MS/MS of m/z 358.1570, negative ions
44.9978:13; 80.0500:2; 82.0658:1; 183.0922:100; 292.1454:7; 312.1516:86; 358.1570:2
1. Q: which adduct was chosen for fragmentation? [M+HCOO]-
2. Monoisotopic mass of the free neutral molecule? 313.1590
3. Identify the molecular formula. C18H20FN3O
4. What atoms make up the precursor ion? C19H21FN3O3-
5. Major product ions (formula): 312.1516 C18H19FN3O-, 292.1454 C18H18N3O-, 183.0922 C12H11N2-
6. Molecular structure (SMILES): c1cc(-c2ccc(NC(=O)NC3CC(C)(F)C3)cc2C)ccn1
7. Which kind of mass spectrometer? Orbitrap ID-X
8. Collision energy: merged NCE 15/20/60
